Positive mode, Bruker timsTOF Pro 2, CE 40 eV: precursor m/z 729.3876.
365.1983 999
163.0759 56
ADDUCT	[2M+H]+
NEUTRAL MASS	364.1899
FORMULA	C21H24N4O2
PRECURSOR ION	C42H49N8O4+
SMILES	CCCOc1cccc(C(=O)N2CCC(c3nnc4ccccn34)CC2)c1
NAME	1-(3-propoxybenzoyl)-4-{[1,2,4]triazolo[4,3-a]pyridin-3-yl}piperidine
